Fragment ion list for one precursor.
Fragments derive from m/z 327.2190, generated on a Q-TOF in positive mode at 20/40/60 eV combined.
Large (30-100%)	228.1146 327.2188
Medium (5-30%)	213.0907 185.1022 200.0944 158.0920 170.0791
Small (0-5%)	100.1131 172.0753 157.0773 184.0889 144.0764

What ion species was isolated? [M+H]+. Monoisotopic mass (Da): 326.2107. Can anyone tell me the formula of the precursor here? C19H27N4O+. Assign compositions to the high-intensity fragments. 228.1146 C13H14N3O+, 213.0907 C12H11N3O+, 184.0889 C11H10N3+, 157.0773 C10H9N2+, 100.1131 C6H14N+. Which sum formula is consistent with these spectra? C19H26N4O. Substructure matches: urea, benzene ring, pyrazole. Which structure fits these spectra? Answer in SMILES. CCc1c(NC(=O)N2CCCCCC2)cnn1-c1cccc(C)c1.
